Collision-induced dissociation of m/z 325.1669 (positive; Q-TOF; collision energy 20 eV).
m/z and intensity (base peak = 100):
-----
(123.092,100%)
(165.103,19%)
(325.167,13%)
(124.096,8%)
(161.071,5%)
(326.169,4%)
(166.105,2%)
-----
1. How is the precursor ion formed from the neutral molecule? [M+H]+
2. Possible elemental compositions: C18H20N4O2 (+3.1 ppm), C12H22F2N4O4 (-4.0 ppm), C10H25ClN8S (-4.7 ppm), C13H20F4N4O (+7.1 ppm); 33 CHNOPSFCl formulas within 10 ppm
3. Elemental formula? C18H20N4O2
4. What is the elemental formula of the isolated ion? C18H21N4O2+
5. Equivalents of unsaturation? 11
6. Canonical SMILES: Cc1n[nH]c(C)c1C(C)Cc1nc(-c2ccc3c(c2)CCO3)no1
7. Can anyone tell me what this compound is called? 3-(2,3-dihydro-1-benzofuran-5-yl)-5-[2-(3,5-dimethyl-1H-pyrazol-4-yl)propyl]-1,2,4-oxadiazole
